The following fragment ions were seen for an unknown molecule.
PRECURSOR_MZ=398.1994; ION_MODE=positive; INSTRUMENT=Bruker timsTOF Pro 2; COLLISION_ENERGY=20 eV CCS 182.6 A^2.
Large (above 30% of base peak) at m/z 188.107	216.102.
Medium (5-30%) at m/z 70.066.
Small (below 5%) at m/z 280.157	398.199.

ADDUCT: [M+H]+
NEUTRAL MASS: 397.1914
PRECURSOR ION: C21H25FN5O2+
FRAGMENTS: 216.102 C13H14NO2+, 188.107 C12H14NO+, 70.066 C4H8N+
DIAGNOSTIC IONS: 70.066 = pyrrolinium (proline/pyrrolidine immonium)
FORMULA: C21H24FN5O2
RDBE: 12
GROUPS: amide; benzene ring; piperazine; pyrrolidine; pyrimidine; aryl fluoride
SMILES: O=C(C1CCCN1C(=O)Cc1ccccc1)N1CCN(c2ncc(F)cn2)CC1
